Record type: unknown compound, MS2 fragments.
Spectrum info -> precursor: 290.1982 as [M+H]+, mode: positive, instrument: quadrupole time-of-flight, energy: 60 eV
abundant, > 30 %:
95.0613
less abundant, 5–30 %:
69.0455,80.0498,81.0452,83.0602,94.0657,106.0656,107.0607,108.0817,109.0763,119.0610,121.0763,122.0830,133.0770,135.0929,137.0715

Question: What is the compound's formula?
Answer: C15H23N5O
Question: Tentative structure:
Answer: Cn1nccc1C1OCCCC1CNCCn1ccnc1
